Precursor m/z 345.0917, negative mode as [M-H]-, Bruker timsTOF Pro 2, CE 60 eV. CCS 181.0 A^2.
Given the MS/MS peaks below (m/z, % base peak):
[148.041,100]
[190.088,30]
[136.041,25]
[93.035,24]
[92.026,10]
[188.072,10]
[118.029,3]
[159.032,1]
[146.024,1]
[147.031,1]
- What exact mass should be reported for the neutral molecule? 346.0987
- Formula, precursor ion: C17H17N2O4S-
- What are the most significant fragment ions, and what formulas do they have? 190.088 C11H12NO2-, 148.041 C8H6NO2-, 136.041 C7H6NO2-
- Interpret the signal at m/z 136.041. C7H6NO2-
- To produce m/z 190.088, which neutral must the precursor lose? C6H5NO2S
- Elemental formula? C17H18N2O4S
- Rings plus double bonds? 10
- Notes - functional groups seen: carboxylic acid, amide, benzene ring, pyrrolidine, thiazole
- Candidate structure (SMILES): Cc1nc(COc2cccc(C(=O)N3CCC(C(=O)O)C3)c2)cs1
